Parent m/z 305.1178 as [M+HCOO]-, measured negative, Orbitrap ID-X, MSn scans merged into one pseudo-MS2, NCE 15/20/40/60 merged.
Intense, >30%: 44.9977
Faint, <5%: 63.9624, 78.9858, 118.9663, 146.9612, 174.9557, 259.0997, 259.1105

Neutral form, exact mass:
260.1195
Which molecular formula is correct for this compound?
C11H20N2O3S
Parent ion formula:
C12H21N2O5S-
Fragment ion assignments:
78.9858 CH3O2S-
What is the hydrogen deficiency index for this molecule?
3
Can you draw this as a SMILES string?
CS(=O)(=O)CC1CCCN(C(=O)NC2CC2)C1
